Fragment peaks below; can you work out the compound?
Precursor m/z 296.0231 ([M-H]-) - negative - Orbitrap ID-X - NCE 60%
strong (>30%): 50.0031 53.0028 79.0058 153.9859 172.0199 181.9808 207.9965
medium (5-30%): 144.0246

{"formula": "C12H9ClFN3O3", "smiles": "COC(=O)c1[nH]ncc1NC(=O)c1ccc(F)c(Cl)c1", "name": "methyl 4-(3-chloro-4-fluorobenzamido)-1H-pyrazole-3-carboxylate"}
